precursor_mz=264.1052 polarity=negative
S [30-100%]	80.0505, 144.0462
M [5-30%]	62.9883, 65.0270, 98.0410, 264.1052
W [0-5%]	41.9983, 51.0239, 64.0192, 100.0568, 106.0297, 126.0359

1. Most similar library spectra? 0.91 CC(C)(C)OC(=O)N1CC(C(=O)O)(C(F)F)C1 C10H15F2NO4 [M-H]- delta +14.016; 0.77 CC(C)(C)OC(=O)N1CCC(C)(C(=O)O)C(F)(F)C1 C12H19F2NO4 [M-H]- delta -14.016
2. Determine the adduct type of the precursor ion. [M-H]-
3. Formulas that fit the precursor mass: C11H17F2NO4 (-0.3 ppm), C7H16FN7OS (+1.4 ppm), C14H16FNO3 (+4.0 ppm), C11H21Cl2N3 (+4.6 ppm), C12H18F3NS (+4.8 ppm); 7 CHNOPSFCl formulas within 5 ppm
4. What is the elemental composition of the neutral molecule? C11H17F2NO4
5. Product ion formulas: 144.0462 C6H7FNO2-; 126.0359 C6H5FNO-; 98.0410 C5H5FN-; 80.0505 C5H6N-; 65.0270 C4H3N-
6. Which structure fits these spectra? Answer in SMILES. CC(C)(C)OC(=O)N1CCC(F)(F)C(C(=O)O)C1
7. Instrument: Orbitrap ID-X, MSn scans merged into one pseudo-MS2
8. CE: merged NCE 20/30/40/60
